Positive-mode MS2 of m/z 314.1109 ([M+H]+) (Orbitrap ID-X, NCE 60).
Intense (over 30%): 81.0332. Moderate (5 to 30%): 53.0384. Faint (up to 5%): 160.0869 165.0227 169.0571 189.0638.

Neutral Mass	313.1038
Formula	C14H14F3N3O2
Fragments	81.0332 C5H5O+, 53.0384 C4H5+
Smiles	O=C(Cn1nc(C(F)(F)F)cc1C1CC1)NCc1ccco1
